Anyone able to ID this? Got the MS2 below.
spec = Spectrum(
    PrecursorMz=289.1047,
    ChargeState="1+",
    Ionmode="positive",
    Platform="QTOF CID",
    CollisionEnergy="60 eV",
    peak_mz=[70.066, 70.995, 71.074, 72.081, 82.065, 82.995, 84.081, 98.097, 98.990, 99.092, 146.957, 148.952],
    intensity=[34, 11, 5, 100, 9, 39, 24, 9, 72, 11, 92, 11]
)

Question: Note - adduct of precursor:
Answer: [M+H]+
Question: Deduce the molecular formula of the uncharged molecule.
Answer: C12H20N2O2S2
Question: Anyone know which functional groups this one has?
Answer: tertiary amine; sulfonamide; thiophene
Question: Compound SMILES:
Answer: O=S(=O)(c1cccs1)N1CCCN(C)CC1CC
Question: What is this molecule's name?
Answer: 2-ethyl-4-methyl-1-(thiophene-2-sulfonyl)-1,4-diazepane
